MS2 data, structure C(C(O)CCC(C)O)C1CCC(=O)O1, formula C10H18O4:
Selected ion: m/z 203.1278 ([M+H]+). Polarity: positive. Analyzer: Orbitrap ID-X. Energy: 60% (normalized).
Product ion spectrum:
mz,intensity,formula
107.0852,20,C8H11+
105.0696,21,C8H9+
95.0489,14,C6H7O+
93.0696,15,C7H9+
91.0539,52,C7H7+
85.0645,62,C5H9O+
85.0281,13,C4H5O2+
83.0488,8,C5H7O+
81.0695,19,C6H9+
79.0539,100,C6H7+
67.0540,97,C5H7+
65.0383,8,C5H5+
57.0697,70,C4H9+
57.0333,22,C3H5O+
55.0540,38,C4H7+
55.0177,13,C3H3O+
45.0334,16,C2H5O+
43.0178,39,C2H3O+
41.0385,34,C3H5+
